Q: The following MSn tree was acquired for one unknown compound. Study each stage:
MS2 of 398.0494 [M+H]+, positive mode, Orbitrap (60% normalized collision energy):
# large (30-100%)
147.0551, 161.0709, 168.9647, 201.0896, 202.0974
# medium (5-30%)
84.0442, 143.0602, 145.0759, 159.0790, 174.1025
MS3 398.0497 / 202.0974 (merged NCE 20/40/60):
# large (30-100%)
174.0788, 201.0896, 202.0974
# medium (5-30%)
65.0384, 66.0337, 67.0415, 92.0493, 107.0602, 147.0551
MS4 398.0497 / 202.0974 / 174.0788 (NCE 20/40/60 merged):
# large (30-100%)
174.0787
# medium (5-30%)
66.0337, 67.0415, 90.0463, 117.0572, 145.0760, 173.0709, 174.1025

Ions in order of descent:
C19H17BrN3O2+, minus C8H5BrO gives C11H12N3O+, minus CH2N gives C10H10N2O+
{"formula": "C19H16BrN3O2", "smiles": "Cn1nc(-c2ccc(NC(=O)Cc3ccc(Br)cc3)cc2)ccc1=O"}
